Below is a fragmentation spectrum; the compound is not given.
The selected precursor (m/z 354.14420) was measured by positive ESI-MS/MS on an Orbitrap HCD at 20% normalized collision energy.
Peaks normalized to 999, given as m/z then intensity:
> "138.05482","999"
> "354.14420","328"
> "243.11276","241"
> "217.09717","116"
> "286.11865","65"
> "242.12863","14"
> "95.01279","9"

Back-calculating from [M+H]+, 354.14420 - 1.0073 yields a neutral mass of 353.1369 Da.
33 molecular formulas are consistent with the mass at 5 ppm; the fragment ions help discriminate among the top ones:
C11H23N5O6S +0.1 ppm, 100%
C14H20ClN7O2 +0.6 ppm, 100%
C13H20N7O3P +1.1 ppm, 100%
C19H19N3O4 -1.8 ppm, 100%
C12H16FN9O3 +2.6 ppm, 100%
Fragment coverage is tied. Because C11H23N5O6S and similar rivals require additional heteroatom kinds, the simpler C19H19N3O4 is chosen (-1.8 ppm; RDBE 12).
Assigned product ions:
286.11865 C15H16N3O3+, loss of C4H4O
243.11276 C14H15N2O2+, loss of C5H5NO2
217.09717 C12H13N2O2+, loss of C7H7NO2
138.05482 C7H8NO2+, loss of C12H12N2O2
These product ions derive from CCOc1ccc(-c2ccc(=O)n(CCNC(=O)c3ccco3)n2)cc1, molecular formula C19H19N3O4.
